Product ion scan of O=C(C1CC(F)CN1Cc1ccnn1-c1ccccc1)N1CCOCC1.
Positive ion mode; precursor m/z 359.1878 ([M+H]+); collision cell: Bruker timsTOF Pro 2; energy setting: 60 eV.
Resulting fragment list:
130.0662 = 1.00
157.0770 = 0.29
117.0583 = 0.27
103.0555 = 0.16
156.0690 = 0.11
128.0565 = 0.06
77.0397 = 0.04
155.0615 = 0.04
140.0507 = 0.03
